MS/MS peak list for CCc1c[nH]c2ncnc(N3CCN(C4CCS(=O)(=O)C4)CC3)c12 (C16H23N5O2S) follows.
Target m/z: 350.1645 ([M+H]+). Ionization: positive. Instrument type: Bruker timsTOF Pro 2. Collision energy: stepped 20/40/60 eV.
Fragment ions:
#Ion m/z	RelativeIntensity
146.072	36
173.083	40
174.091	93
175.099	35
189.115	587
215.130	181
258.172	69
350.166	1000
